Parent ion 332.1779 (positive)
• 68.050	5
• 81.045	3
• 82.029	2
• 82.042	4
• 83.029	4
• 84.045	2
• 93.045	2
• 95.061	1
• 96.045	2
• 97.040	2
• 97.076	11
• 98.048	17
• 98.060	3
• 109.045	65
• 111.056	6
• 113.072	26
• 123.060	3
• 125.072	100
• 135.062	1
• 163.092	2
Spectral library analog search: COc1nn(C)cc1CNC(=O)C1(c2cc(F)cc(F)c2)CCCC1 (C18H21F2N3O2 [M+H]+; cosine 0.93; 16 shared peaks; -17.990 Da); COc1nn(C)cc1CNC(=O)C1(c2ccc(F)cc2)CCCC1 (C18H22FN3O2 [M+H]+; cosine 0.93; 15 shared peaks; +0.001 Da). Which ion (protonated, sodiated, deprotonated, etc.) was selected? [M+H]+. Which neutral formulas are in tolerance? C16H27FNO3P (-1.9 ppm), C18H22FN3O2 (+3.1 ppm), C9H26ClN7O4 (-8.6 ppm); 36 CHNOPSFCl formulas within 10 ppm. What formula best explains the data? C18H22FN3O2. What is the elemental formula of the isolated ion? C18H23FN3O2+. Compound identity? 1-(3-fluorophenyl)-N-[(3-methoxy-1-methyl-1H-pyrazol-4-yl)methyl]cyclopentane-1-carboxamide. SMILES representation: COc1nn(C)cc1CNC(=O)C1(c2cccc(F)c2)CCCC1. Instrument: Bruker timsTOF Pro 2. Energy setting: 60 eV. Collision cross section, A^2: 174.7.
